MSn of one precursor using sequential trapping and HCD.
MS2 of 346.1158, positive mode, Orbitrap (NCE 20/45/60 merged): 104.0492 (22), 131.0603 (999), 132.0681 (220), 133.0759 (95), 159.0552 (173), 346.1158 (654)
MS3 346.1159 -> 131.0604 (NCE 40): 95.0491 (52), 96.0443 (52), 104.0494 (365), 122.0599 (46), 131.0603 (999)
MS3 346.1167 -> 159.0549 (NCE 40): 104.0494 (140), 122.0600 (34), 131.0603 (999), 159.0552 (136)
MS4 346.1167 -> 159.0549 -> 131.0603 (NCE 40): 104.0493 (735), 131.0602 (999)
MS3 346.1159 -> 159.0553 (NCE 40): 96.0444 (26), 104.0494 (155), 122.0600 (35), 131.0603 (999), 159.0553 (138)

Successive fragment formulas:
C18H15F3N3O+ -(C10H8F3NO)-> C8H7N2+
C18H15F3N3O+ -(C9H8F3N)-> C9H7N2O+ -(CO)-> C8H7N2+
1. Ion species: [M+H]+
2. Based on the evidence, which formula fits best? C18H14F3N3O
3. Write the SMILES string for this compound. O=C(Cc1c[nH]c2ncccc12)N1CCc2c1cccc2C(F)(F)F
